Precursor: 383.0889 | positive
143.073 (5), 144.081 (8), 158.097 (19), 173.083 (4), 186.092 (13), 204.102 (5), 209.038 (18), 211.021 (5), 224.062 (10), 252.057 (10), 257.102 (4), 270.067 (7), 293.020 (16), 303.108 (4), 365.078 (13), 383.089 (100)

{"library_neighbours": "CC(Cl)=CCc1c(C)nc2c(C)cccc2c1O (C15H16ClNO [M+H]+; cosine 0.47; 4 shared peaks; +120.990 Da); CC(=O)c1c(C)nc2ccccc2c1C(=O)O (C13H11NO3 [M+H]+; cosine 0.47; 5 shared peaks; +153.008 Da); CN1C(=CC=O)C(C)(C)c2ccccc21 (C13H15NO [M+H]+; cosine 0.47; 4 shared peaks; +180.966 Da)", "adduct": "[M+H]+", "formula": "C14H17F3N2O5S", "rdbe": "6", "name": "2-[2,2-dimethyl-6-(trifluoromethyl)morpholin-4-yl]-5-sulfamoylbenzoic acid", "smiles": "C(F)(F)(F)C1CN(c2ccc(S(N)(=O)=O)cc2C(=O)O)CC(C)(C)O1", "instrument": "Bruker timsTOF Pro 2", "collision_energy": "stepped 20/40/60 eV", "ccs": "185.5"}
